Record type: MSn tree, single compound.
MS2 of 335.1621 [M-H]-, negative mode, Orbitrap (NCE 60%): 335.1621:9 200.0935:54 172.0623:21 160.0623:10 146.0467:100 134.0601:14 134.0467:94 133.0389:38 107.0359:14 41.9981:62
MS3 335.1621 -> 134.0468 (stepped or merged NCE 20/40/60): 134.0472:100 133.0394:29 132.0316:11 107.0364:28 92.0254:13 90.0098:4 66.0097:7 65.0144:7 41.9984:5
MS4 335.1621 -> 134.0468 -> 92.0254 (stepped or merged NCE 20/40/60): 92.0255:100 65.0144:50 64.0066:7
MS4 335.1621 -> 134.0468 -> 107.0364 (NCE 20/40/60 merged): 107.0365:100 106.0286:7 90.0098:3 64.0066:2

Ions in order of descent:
C18H19N6O- -(C13H15NO)-> C5H4N5- -(CH2N2)-> C4H2N3-
C18H19N6O- -(C13H15NO)-> C5H4N5- -(CHN)-> C4H3N4-
- Molecular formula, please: C18H20N6O
- Output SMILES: Cc1ccccc1C(=O)NC1CCN(c2ncnc3nc[nH]c23)CC1
